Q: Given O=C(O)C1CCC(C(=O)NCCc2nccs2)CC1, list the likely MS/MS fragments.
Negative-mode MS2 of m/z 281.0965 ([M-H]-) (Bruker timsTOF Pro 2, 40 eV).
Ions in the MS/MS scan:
70.9837:3 96.9991:6[C4H3NS-] 98.0071:100[C4H4NS-] 126.0920:8[C7H12NO-] 152.0711:24[C8H10NO2-] 153.0556:35[C8H9O3-] 170.0826:12[C8H12NO3-] 182.0818:15[C9H12NO3-]
CCS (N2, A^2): 178.4
